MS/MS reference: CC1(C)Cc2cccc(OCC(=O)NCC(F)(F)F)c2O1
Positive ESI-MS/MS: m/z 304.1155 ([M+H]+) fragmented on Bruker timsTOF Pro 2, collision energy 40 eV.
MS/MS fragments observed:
mz	135.045	149.060	91.055	119.086	107.050	147.081	164.084	131.050	77.039	177.092	122.037	123.044	79.054	117.070	163.075	121.029	121.065	103.055	146.073	159.081
Intensity	100	17	13	12	12	10	9	6	5	5	5	5	4	4	3	2	2	2	2	2
Ion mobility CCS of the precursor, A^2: 165.0
